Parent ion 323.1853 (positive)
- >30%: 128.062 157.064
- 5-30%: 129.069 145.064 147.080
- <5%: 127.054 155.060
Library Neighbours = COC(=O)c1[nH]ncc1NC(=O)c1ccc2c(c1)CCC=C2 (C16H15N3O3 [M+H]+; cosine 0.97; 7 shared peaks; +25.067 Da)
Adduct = [M+H]+
Candidate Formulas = C16H28F2O2S (+0.7 ppm), C9H20F2N10O (-2.9 ppm), C15H27FO6 (-3.5 ppm), C11H23F5N4O (-3.7 ppm), C19H22N4O (-4.2 ppm); 14 CHNOPSFCl formulas within 5 ppm
Formula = C19H22N4O
Smiles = Cn1cnnc1C1CCN(C(=O)c2ccc3c(c2)CCC=C3)CC1
Instrument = Orbitrap ID-X
Collision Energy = 60% (normalized)
